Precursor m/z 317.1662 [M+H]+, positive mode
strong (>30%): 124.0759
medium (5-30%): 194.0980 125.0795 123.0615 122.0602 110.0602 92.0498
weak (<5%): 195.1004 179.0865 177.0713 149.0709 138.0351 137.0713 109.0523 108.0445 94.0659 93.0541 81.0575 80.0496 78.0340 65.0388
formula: C18H21FN2O2
smiles: COc1ccc(CNC2CC(C)(C)Oc3cc(F)ccc32)cn1
name: 7-fluoro-N-[(6-methoxypyridin-3-yl)methyl]-2,2-dimethyl-3,4-dihydro-2H-1-benzopyran-4-amine
instrument: Bruker timsTOF Pro 2
collision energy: 40 eV
ccs: 168.1
